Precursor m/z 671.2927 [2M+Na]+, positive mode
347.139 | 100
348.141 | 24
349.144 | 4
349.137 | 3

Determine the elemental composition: C16H24N2O3S. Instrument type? Bruker timsTOF Pro 2. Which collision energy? 60 eV. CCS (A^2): 270.1.
